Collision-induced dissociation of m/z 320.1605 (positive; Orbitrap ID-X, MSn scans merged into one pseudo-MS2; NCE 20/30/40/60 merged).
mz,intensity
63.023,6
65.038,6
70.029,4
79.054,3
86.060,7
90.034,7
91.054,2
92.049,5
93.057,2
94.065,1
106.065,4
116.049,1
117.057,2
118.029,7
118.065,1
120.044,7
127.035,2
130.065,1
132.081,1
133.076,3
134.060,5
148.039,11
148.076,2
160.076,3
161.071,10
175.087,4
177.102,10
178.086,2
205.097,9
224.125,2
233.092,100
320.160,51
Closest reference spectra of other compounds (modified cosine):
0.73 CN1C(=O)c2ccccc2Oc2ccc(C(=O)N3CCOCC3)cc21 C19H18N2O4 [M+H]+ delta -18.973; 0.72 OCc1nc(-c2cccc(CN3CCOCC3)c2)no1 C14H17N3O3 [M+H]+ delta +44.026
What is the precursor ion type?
[M+H]+
What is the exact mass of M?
319.1532
Formula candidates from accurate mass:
C16H21N3O4 (+0.1 ppm), C9H21N9O2S (-2.1 ppm), C11H22ClN7O2 (+2.7 ppm), C9H18F5N7 (-3.6 ppm); 17 CHNOPSFCl formulas within 5 ppm
What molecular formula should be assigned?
C16H21N3O4
What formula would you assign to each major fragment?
233.092 C12H13N2O3+; 205.097 C11H13N2O2+; 177.102 C10H13N2O+; 161.071 C9H9N2O+; 148.039 C8H6NO2+; 118.029 C7H4NO+; 90.034 C6H4N+; 86.060 C4H8NO+
Enter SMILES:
Nc1cc(C(=O)N2CCOCC2)cc(C(=O)N2CCOCC2)c1
Chemical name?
3,5-bis(4-morpholinylcarbonyl)phenylamine
